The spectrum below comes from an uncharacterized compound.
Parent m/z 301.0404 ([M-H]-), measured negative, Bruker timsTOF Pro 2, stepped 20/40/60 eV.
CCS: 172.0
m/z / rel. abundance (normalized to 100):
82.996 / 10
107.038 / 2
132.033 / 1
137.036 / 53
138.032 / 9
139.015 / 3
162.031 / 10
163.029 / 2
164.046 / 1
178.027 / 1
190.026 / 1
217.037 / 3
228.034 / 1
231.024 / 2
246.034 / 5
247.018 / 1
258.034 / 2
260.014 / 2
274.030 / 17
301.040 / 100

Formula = C13H10N4O3S
Smiles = O=[N+]([O-])c1ccc(NCc2coc(-c3cccs3)n2)nc1
Name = 5-nitro-N-{[2-(thiophen-2-yl)-1,3-oxazol-4-yl]methyl}pyridin-2-amine
